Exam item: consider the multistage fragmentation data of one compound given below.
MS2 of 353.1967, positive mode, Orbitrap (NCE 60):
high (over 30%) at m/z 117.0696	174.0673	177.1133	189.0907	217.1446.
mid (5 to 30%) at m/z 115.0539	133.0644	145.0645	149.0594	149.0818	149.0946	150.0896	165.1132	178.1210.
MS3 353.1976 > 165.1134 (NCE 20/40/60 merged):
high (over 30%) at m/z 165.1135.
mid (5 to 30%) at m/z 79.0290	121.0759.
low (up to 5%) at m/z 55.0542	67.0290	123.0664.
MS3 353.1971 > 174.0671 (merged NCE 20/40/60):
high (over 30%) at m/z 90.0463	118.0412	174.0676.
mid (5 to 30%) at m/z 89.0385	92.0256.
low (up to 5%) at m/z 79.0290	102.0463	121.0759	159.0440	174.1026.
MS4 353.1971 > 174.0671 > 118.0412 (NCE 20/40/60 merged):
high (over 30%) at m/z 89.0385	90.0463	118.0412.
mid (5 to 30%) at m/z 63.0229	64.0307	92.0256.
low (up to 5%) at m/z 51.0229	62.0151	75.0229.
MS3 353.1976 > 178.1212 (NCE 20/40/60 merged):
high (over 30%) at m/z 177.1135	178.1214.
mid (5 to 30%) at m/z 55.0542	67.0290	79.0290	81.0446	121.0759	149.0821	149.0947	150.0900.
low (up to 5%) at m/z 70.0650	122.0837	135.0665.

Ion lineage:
C20H25N4O2+ -(C12H12O2)-> C8H13N4+
C20H25N4O2+ -(C11H11O2)-> C9H14N4+
1. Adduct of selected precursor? [M+H]+
2. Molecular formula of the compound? C20H24N4O2
3. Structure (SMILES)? c1nc(N2CCCC2)cc(N2CCCC2c2ccc3c(c2)OCCO3)n1
